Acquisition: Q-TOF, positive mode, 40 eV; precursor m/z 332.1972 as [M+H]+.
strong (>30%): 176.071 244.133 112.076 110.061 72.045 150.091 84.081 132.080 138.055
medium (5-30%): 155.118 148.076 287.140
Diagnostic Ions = 84.081 = tetrahydropyridinium (piperidine type)
Formula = C18H25N3O3
Name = 4-(8-hydroxy-1,2,3,4-tetrahydroquinoline-1-carbonyl)-N,N-dimethylpiperidine-1-carboxamide
Smiles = CN(C)C(=O)N1CCC(C(=O)N2CCCc3cccc(O)c32)CC1
